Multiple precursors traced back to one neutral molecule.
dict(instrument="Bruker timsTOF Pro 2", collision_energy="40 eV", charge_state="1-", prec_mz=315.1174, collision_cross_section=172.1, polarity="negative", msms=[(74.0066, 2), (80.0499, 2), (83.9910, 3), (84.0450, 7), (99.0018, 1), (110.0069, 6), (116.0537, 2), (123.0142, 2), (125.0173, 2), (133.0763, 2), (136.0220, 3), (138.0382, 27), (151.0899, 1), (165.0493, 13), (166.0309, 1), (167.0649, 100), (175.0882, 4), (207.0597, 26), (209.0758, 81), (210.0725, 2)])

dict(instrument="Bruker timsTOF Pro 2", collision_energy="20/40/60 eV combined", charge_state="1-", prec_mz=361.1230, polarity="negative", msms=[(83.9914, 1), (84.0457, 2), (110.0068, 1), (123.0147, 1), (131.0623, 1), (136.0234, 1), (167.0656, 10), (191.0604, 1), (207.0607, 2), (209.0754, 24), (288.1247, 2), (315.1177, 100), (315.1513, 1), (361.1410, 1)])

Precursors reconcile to 316.1247 from 315.1174 as [M-H]-; 316.1248 from 361.1230 as [M+HCOO]-.
formula	C17H20N2O2S
fragments	from the [M+HCOO]- precursor, 315.1177 C17H19N2O2S-, 209.0754 C10H13N2OS-, 167.0656 C8H11N2S-
smiles	C(=O)(CCc1ccc(O)cc1)N1CCC(c2nccs2)CC1
name	3-(4-hydroxyphenyl)-1-[4-(1,3-thiazol-2-yl)piperidin-1-yl]propan-1-one
